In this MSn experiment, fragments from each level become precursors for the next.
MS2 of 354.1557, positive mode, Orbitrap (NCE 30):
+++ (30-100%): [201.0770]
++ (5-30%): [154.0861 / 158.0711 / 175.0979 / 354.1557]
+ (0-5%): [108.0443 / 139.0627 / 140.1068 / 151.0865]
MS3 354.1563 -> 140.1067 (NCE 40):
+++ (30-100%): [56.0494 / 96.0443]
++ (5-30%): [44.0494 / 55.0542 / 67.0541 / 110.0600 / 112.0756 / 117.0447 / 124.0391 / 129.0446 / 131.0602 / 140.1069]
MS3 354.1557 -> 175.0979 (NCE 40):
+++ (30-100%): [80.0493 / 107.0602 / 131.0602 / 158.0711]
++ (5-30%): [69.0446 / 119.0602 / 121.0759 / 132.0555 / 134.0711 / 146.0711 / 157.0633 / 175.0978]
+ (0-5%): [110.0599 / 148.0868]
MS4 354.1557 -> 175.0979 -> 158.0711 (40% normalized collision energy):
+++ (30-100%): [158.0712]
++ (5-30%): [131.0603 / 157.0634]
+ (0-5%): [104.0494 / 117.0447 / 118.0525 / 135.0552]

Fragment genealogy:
C18H20N5O3+ -(C9H9NO3)-> C9H11N4+ -(H3N)-> C9H8N3+
1. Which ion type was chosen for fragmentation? [M+H]+
2. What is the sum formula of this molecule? C18H19N5O3
3. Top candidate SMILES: COc1ccc(OC)c(NC(=O)NCc2cccnc2-n2ccnc2)c1
